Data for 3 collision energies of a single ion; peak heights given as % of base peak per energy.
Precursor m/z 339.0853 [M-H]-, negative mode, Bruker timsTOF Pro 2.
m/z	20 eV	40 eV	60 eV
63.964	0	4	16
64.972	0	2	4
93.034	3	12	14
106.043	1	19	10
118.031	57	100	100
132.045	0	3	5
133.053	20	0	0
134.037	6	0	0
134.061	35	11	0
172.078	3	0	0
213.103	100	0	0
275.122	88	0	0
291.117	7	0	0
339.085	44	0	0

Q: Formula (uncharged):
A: C15H20N2O3S2
Q: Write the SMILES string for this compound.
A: CCSC1CCC(NS(=O)(=O)Cc2noc3ccccc23)C1
Q: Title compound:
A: 1-(1,2-benzoxazol-3-yl)-N-[3-(ethylsulfanyl)cyclopentyl]methanesulfonamide
